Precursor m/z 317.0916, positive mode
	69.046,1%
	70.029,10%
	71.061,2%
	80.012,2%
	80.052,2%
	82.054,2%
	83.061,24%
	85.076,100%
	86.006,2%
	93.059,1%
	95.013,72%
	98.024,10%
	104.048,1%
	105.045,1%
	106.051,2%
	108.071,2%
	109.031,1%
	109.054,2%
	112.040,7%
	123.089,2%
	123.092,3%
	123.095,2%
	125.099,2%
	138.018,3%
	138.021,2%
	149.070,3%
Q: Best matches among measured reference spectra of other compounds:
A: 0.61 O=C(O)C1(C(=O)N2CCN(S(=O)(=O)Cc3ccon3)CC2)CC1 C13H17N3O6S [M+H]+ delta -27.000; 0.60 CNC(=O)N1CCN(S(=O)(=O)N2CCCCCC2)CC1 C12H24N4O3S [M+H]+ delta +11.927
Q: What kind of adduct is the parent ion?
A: [M+H]+
Q: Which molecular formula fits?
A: C11H16N4O5S
Q: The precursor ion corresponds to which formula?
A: C11H17N4O5S+
Q: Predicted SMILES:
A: CNC(=O)N1CCN(S(=O)(=O)c2ccc(C(N)=O)o2)CC1
Q: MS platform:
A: Bruker timsTOF Pro 2
Q: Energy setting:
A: 60 eV
Q: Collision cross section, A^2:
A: 161.7
